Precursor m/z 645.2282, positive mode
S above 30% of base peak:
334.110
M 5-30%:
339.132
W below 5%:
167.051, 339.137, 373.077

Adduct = [2M+Na]+
Neutral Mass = 311.1191
Formula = C15H21NO4S
Smiles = CCCN(C(=O)COc1ccccc1)C1CCS(=O)(=O)C1
Name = N-(1,1-dioxo-1lambda6-thiolan-3-yl)-2-phenoxy-N-propylacetamide
Instrument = Bruker timsTOF Pro 2
Collision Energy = 40 eV
Ccs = 238.8
